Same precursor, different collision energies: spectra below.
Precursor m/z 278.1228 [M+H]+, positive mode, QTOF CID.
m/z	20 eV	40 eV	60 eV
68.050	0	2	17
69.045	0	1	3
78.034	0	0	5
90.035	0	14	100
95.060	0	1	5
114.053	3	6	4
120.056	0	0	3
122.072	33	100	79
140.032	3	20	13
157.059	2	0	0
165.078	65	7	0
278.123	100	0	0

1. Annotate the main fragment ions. 165.078 C7H9N4O+, 140.032 C4H5F3NO+, 122.072 C6H8N3+, 68.050 C4H6N+
2. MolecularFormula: C10H14F3N5O
3. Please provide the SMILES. CN(CC(F)(F)F)C(=O)NC1CCCn2ncnc21
4. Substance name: 3-methyl-1-{5H,6H,7H,8H-[1,2,4]triazolo[1,5-a]pyridin-8-yl}-3-(2,2,2-trifluoroethyl)urea
